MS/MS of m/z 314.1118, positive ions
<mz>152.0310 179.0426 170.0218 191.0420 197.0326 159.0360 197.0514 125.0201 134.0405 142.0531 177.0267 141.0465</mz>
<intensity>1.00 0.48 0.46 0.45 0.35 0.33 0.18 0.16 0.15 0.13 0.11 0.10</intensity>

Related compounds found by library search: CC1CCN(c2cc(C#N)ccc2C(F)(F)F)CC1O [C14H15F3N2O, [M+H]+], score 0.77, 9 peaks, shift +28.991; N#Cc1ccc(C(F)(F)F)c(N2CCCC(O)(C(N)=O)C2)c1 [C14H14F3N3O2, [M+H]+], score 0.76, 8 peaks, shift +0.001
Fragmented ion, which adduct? [M+H]+
Neutral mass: 313.1038
Based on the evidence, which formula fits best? C14H14F3N3O2
What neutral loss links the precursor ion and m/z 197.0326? C5H11NO2
Which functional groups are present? amide; aniline nitrogen; nitrile; benzene ring; morpholine; trifluoromethyl
SMILES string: CNC(=O)C1CN(c2ccc(C(F)(F)F)c(C#N)c2)CCO1
Compound: 4-[3-cyano-4-(trifluoromethyl)phenyl]-N-methylmorpholine-2-carboxamide
Instrument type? Bruker timsTOF Pro 2
Collision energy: 60 eV
CCS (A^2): 164.1
